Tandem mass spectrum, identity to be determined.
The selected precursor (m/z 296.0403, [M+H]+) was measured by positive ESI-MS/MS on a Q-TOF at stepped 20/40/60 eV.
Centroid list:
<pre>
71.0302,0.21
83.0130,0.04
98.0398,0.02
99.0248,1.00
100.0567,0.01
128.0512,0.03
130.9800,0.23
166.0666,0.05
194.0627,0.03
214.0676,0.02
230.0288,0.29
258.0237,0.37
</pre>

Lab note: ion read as [M+H]+, so M = 296.0403 - 1.0073 = 295.0330 Da.
Elemental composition C10H11F2NO5S (+1.4 ppm, RDBE 5), picked from 55 formulas within 10 ppm.
Explained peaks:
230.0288 C6H10F2NO4S+, loss of C4H2O
130.9800 C4H3O3S+, loss of C6H9F2NO2
83.0130 C4H3O2+, loss of C6H9F2NO3S
71.0302 C4H4F+, loss of C6H8FNO5S
Solution: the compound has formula C10H11F2NO5S and SMILES C1(C(=O)O)CN(S(=O)(=O)c2ccoc2)CCC1(F)F.
